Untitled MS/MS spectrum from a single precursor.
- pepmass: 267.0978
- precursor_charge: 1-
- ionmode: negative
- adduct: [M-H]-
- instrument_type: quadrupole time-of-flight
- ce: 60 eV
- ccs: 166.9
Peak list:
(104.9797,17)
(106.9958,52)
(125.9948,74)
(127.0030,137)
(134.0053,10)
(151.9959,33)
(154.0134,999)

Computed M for [M-H]-: 267.0978 + 1.0073 = 268.1051
Only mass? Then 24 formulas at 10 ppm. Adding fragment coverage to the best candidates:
C13H17FN2OS +1.9 ppm, 98%
C10H15F3N2O3 +6.0 ppm, 89%
C8H12N8O3 +6.9 ppm, 92%
C6H14F2N8S +7.7 ppm, 95%
We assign C13H17FN2OS, which fits the MS/MS peaks best (+1.9 ppm; RDBE = 6).
Working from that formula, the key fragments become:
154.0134 C7H5FNS-, loss of C6H11NO
127.0030 C6H4FS-, loss of C7H12N2O
125.9948 C6H3FS-, loss of C7H13N2O
106.9958 C6H3S-, loss of C7H13FN2O
Structural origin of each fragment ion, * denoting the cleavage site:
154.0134 *Nc1ccc(SC)c(F)c1
127.0030 *Sc1ccc(*)cc1F
125.9948 *Sc1ccc(*)cc1F
With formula C13H17FN2OS, the structure that explains the spectrum is CSc1ccc(NCC(=O)NCC2CC2)cc1F.
